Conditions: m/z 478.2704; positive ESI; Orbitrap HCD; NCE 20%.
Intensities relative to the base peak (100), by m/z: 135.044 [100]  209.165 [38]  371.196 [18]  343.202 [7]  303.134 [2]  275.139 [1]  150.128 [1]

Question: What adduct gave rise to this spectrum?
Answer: [M+H]+
Question: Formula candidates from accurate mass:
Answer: C18H39ClF3N7S (+0.6 ppm), C28H35N3O4 (+0.8 ppm), C26H40FN3S2 (-3.4 ppm), C19H42Cl2FN5O3 (-3.7 ppm), C21H32FN9O3 (+4.0 ppm); 63 CHNOPSFCl formulas within 5 ppm
Question: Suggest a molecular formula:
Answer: C28H35N3O4
Question: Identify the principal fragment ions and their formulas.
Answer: 371.196 C21H27N2O4+; 343.202 C20H27N2O3+; 209.165 C12H21N2O+; 135.044 C8H7O2+
Question: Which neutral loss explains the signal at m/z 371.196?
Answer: C7H9N
Question: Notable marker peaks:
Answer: 135.044 = methylenedioxybenzyl or methoxybenzoyl
Question: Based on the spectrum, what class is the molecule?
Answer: Benzoic acids and derivatives
Question: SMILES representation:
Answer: COc1ccc(C(=O)N(C2CCCC2)C2(C(=O)NCc3ccccc3)CCN(C(C)=O)CC2)cc1
Question: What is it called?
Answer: 1-ACETYL-N-BENZYL-4-(N-CYCLOPENTYL4-METHOXYBENZAMIDO)PIPERIDINE-4-CARBOXAMIDE
